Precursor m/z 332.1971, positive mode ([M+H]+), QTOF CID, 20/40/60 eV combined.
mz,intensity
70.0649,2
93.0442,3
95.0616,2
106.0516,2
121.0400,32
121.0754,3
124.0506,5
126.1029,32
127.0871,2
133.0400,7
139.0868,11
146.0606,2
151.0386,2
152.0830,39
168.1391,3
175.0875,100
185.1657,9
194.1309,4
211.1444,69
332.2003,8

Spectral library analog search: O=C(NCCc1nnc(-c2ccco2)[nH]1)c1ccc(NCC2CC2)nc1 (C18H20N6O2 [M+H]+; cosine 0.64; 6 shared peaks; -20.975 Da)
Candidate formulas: C18H25N3O3 (+0.7 ppm), C15H29ClF3NO (+2.6 ppm), C16H30NO4P (-4.3 ppm), C12H27F2N3O5 (-6.2 ppm), C16H22FN7 (-6.8 ppm); 23 CHNOPSFCl formulas within 10 ppm
What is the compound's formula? C18H25N3O3
Formula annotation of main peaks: 175.0875 C10H11N2O+; 152.0830 C7H10N3O+; 121.0400 C6H5N2O+
Translate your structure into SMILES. O=C(NC1CC(O)C12CCOCC2)c1ccc(NCC2CC2)nc1
